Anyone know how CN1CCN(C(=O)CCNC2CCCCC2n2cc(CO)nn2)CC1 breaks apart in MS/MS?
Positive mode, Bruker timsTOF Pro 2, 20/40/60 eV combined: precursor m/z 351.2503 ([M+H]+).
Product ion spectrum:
strong (>30%): 110.0966 155.1182 305.2339 351.2510
medium (5-30%): 81.0699 101.1075 181.1338 279.2183
